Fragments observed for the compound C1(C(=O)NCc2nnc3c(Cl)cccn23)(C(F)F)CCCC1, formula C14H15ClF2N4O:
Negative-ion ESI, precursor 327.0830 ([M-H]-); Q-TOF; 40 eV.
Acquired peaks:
116.024 999
232.062 115
287.067 108
207.009 106
CCS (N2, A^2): 179.2
